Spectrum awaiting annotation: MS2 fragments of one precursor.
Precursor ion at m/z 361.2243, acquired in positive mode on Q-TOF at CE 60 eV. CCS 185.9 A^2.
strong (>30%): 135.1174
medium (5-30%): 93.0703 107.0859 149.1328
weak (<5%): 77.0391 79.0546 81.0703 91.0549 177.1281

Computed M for [M+H]+: 361.2243 - 1.0073 = 360.2170
Accurate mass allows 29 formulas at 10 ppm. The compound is C19H28N4O3 (+2.5 ppm, 8 rings plus double bonds).
Subformula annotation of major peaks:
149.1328 C11H17+, loss of C8H12N4O3
135.1174 C10H15+, loss of C9H14N4O3
107.0859 C8H11+, loss of C11H18N4O3
93.0703 C7H9+, loss of C12H20N4O3
79.0546 C6H7+, loss of C13H22N4O3
Structural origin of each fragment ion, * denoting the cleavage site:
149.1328 *CC12CC3CC(CC(C3)C1)C2
135.1174 *C12CC3CC(CC(C3)C1)C2
The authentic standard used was 2-[2-(adamantan-1-yl)acetamido]-N-[1-(3-methyl-1,2,4-oxadiazol-5-yl)ethyl]acetamide, C19H28N4O3, SMILES Cc1noc(C(C)NC(=O)CNC(=O)CC23CC4CC(CC(C4)C2)C3)n1.
